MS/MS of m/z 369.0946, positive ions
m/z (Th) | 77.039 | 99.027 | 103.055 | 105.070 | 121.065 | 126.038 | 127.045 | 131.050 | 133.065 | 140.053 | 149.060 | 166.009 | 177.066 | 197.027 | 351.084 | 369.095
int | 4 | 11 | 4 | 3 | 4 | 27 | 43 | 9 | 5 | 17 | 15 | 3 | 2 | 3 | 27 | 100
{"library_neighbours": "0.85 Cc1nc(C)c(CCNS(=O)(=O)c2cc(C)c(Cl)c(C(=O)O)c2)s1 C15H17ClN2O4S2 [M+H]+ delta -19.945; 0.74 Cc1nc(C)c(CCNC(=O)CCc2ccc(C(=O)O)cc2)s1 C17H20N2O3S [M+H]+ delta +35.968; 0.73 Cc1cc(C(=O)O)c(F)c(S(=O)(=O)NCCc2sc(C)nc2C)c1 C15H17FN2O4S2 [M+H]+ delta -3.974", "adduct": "[M+H]+", "neutral_mass": "368.0864", "formula": "C16H20N2O4S2", "fragments": "351.084 C16H19N2O3S2+; 149.060 C9H9O2+; 140.053 C7H10NS+; 133.065 C9H9O+; 131.050 C9H7O+; 127.045 C6H9NS+; 126.038 C6H8NS+; 103.055 C8H7+", "groups": "carboxylic acid; sulfonamide; benzene ring; thiazole", "smiles": "Cc1nc(C)c(CCNS(=O)(=O)c2cc(C(=O)O)c(C)cc2C)s1", "instrument": "Bruker timsTOF Pro 2", "collision_energy": "stepped 20/40/60 eV", "ccs": "174.3"}
